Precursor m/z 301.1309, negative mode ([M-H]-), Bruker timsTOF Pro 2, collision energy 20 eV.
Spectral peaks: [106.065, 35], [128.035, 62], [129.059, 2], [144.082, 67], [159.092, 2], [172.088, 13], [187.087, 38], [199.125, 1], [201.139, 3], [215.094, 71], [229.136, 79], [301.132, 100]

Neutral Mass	302.1379
Precursor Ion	C15H17N4O3-
Formula	C15H18N4O3
Groups	carboxylic acid; amide; benzene ring
Smiles	C(C)(CNC(=O)c1nnn(-c2cccc(C)c2)c1C)C(=O)O
